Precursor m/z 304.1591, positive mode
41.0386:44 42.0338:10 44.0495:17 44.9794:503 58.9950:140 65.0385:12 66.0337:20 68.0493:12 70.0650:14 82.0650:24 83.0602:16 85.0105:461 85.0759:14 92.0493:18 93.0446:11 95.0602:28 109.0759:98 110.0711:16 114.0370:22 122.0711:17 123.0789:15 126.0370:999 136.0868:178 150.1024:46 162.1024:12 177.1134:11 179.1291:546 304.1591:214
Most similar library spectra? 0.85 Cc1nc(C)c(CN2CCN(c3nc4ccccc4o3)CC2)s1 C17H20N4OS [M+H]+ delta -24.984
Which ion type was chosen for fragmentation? [M+H]+
What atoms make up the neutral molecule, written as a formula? C15H21N5S
Determine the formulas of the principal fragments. 179.1291 C9H15N4+; 150.1024 C8H12N3+; 136.0868 C7H10N3+; 126.0370 C6H8NS+; 41.0386 C3H5+
Going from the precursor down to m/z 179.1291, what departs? C6H7NS
Annotation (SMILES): N1(c2ncncc2C)CCN(Cc2sc(C)nc2C)CC1
Which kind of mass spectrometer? Orbitrap ID-X, MSn scans merged into one pseudo-MS2
Which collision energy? stepped or merged NCE 20/30/40/60
